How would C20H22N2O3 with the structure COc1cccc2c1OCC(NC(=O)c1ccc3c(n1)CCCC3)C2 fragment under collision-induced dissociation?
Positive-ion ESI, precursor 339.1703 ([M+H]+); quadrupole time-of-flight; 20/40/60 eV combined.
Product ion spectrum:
{"peaks": [[339.171,999],[132.082,586],[137.061,221],[163.076,206],[103.055,169],[105.071,158],[117.058,130],[135.081,98],[159.093,97],[131.057,85],[77.039,69],[160.077,69],[79.055,65],[115.055,64],[91.055,53],[104.052,50],[177.103,35],[130.066,34]]}
CCS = 188.9
